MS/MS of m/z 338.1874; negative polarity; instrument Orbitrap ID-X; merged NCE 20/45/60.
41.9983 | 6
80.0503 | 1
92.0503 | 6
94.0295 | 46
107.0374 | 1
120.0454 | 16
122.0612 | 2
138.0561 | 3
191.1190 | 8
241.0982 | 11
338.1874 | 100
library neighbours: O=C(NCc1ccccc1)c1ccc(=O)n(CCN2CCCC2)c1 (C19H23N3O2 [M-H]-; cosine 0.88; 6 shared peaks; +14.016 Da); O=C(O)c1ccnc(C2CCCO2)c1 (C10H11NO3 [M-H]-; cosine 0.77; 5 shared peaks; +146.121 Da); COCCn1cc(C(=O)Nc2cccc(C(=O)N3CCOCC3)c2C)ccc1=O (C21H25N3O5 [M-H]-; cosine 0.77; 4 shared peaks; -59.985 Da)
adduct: [M-H]-
neutral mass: 339.1947
candidate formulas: C20H25N3O2 (0.0 ppm), C17H29ClF3N (+1.8 ppm), C18H30NO3P (-4.9 ppm); 14 CHNOPSFCl formulas within 5 ppm
formula: C20H25N3O2
precursor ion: C20H24N3O2-
fragments: 241.0982 C14H13N2O2-, 191.1190 C11H15N2O-, 138.0561 C7H8NO2-, 120.0454 C7H6NO-, 94.0295 C5H4NO-, 92.0503 C6H6N-, 41.9983 CNO-
diagnostic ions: 41.9983 = cyanate
smiles: C1CCCN1CCn1cc(C(=O)Nc2ccc(CC)cc2)ccc1=O
name: N-(4-ETHYLPHENYL)-6-OXO-1-[2-(PYRROLIDIN-1-YL)ETHYL]-1,6-DIHYDROPYRIDINE-3-CARBOXAMIDE
